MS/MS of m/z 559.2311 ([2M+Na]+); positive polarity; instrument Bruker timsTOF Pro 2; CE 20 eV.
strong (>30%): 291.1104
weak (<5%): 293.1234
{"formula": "C16H16N2O2", "fragments": "291.1104 C16H16N2NaO2+", "rdbe": "10"}
